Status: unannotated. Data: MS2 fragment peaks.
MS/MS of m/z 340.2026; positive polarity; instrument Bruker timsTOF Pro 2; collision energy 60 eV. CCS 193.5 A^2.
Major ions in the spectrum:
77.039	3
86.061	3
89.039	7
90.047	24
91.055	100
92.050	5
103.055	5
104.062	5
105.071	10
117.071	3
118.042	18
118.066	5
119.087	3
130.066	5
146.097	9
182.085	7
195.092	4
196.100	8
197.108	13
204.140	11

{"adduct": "[M+H]+", "formula": "C20H25N3O2", "groups": "amide; aniline nitrogen; benzene ring; pyridine; morpholine", "smiles": "Cc1ccnc(NCc2ccc(C(=O)N3CC(C)OC(C)C3)cc2)c1"}
